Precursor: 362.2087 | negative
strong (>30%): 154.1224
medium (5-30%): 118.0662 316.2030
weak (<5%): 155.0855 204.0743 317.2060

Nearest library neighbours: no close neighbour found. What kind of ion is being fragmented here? [M+HCOO]-. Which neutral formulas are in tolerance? C18H27N3O2 (+0.5 ppm), C11H27N9S (-1.6 ppm), C17H32ClNO2 (-5.2 ppm); 11 CHNOPSFCl formulas within 10 ppm. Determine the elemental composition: C18H27N3O2. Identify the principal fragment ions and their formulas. 316.2030 C18H26N3O2-, 204.0743 C10H10N3O2-, 154.1224 C9H16NO-, 118.0662 C8H8N-. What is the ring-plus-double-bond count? 7. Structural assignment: CNC(=O)Cc1ccc(NCC(=O)NC2CCCCC2C)cc1. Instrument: Bruker timsTOF Pro 2. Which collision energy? 40 eV. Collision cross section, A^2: 190.2.
